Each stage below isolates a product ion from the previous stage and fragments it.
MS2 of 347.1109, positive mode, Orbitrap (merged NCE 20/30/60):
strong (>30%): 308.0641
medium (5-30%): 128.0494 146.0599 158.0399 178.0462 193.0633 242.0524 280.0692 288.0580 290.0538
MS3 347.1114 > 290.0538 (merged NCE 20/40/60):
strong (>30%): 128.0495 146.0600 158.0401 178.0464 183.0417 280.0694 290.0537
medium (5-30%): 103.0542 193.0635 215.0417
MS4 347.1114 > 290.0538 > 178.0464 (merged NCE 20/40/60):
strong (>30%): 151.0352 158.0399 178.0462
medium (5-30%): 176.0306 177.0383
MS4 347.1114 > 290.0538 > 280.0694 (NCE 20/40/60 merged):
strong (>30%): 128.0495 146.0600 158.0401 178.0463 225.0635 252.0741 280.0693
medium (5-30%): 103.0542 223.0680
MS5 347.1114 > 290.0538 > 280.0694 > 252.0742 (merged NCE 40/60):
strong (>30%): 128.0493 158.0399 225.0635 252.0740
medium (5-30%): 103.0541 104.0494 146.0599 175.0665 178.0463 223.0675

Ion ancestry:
C17H14F3N4O+ -(C3H7N)-> C14H7F3N3O+
1. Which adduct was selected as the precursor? [M+H]+
2. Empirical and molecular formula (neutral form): C17H13F3N4O
3. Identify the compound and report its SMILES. C=CCNC(=O)c1cnn2c(C(F)(F)F)cc(-c3ccccc3)nc12
